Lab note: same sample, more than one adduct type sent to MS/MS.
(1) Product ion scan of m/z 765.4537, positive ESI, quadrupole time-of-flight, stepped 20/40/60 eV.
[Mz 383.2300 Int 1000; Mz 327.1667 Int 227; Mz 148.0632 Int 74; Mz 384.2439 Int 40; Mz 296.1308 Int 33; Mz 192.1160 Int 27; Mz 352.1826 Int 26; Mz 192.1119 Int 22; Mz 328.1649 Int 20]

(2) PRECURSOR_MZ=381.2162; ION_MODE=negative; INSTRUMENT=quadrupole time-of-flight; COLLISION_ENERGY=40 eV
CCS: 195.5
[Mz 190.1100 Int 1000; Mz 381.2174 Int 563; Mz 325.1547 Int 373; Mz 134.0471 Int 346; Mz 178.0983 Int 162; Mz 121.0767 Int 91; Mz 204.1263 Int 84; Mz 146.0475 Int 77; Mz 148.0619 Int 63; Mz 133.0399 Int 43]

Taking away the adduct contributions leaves 382.2232 from 765.4537 as [2M+H]+, 382.2235 from 381.2162 as [M-H]-.
1. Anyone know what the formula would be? C19H26N8O
2. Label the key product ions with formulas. from the [2M+H]+ precursor, 383.2300 C19H27N8O+, 327.1667 C15H19N8O+, 148.0632 C6H6N5+
3. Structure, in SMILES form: CN1C(=O)CC(CNc2ncnc3c2cnn3C(C)(C)C)C1c1cnn(C)c1
